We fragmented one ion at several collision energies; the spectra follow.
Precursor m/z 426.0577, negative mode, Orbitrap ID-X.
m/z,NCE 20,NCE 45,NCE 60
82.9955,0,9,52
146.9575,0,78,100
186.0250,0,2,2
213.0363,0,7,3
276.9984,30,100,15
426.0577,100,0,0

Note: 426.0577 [C20H16N3O4S2-] is the top peak at low CE, replaced by 146.9575 [C4H3O2S2-] once the energy is high.
Identify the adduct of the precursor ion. [M-H]-. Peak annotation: 146.9575 C4H3O2S2-, 82.9955 C4H3S-. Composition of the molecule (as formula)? C20H17N3O4S2. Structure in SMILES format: CCOc1ccc(-c2nc(-c3ccc(NS(=O)(=O)c4cccs4)cc3)no2)cc1.
